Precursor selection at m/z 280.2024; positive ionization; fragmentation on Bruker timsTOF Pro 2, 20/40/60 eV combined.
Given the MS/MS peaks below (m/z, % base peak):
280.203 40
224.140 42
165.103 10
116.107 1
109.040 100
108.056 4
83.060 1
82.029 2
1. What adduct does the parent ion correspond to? [M+H]+
2. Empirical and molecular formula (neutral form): C15H25N3O2
3. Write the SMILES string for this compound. Cc1c(C(=O)NC2COCC2(C)C)cnn1C(C)(C)C
4. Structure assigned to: 1-tert-butyl-N-(4,4-dimethyloxolan-3-yl)-5-methyl-1H-pyrazole-4-carboxamide
